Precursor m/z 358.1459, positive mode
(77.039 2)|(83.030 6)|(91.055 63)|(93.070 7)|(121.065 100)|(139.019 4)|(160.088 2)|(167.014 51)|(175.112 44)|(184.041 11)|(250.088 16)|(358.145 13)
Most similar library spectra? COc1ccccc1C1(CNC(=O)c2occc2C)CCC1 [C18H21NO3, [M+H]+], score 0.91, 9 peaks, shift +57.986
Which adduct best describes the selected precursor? [M+H]+
Which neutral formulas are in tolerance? C14H28ClNO5S (+2.7 ppm), C20H20FNO4 (+2.8 ppm), C14H22F3NO6 (-3.6 ppm), C14H25ClFNO6 (+8.9 ppm); 70 CHNOPSFCl formulas within 10 ppm
Which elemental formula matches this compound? C20H20FNO4
Peak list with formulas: 250.088 C13H13FNO3+, 184.041 C8H7FNO3+, 175.112 C12H15O+, 167.014 C8H4FO3+, 139.019 C7H4FO2+, 121.065 C8H9O+, 93.070 C7H9+, 91.055 C7H7+
Proposed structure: COc1ccccc1C1(CNC(=O)c2ccc(C(=O)O)cc2F)CCC1
Which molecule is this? 3-fluoro-4-({[1-(2-methoxyphenyl)cyclobutyl]methyl}carbamoyl)benzoic acid
MS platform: Bruker timsTOF Pro 2
Which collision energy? 20/40/60 eV combined
CCS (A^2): 183.1
